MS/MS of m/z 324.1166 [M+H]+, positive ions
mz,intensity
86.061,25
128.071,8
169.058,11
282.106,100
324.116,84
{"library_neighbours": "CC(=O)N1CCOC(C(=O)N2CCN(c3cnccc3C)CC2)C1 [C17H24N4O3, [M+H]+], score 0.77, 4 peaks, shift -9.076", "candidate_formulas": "C10H19ClFN7S (-0.6 ppm), C15H15F2N3O3 (+3.6 ppm), C10H13F4N7O (-7.6 ppm); 54 CHNOPSFCl formulas within 10 ppm", "formula": "C15H15F2N3O3", "smiles": "CC(=O)N1CCOC(c2nc(Cc3cc(F)cc(F)c3)no2)C1", "instrument": "Bruker timsTOF Pro 2", "collision_energy": "20 eV", "ccs": "164.8"}
